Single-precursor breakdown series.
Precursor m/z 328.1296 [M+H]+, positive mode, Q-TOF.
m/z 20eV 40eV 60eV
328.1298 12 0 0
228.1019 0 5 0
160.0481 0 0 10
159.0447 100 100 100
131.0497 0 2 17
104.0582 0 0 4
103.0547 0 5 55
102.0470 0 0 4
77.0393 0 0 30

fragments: 159.0447 C10H7O2+; 131.0497 C9H7O+; 103.0547 C8H7+; 77.0393 C6H5+
formula: C17H17N3O4
smiles: c1[nH]ncc1OC1COCC1NC(=O)c1c(C)oc2ccccc12
name: 2-methyl-N-[(3S,4S)-4-(1H-pyrazol-4-yloxy)oxolan-3-yl]-1-benzofuran-3-carboxamide
